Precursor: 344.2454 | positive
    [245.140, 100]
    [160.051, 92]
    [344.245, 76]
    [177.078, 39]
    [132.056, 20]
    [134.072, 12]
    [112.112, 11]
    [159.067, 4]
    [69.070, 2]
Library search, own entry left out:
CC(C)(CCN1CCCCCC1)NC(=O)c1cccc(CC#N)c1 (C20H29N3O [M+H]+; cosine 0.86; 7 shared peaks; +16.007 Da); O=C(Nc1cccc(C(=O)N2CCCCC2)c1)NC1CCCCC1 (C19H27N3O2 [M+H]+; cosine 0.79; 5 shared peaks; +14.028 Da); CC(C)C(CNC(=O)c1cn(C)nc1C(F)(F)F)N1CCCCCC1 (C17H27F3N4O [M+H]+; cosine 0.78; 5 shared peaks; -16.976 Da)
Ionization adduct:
[M+H]+
How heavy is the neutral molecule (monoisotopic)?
343.2372
Which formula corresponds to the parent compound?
C19H29N5O
Annotation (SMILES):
Cn1cnc2cc(C(=O)NC(C)(C)CCN3CCCCCC3)cnc21
Which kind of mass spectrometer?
Bruker timsTOF Pro 2
Collision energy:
20/40/60 eV combined
CCS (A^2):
188.2
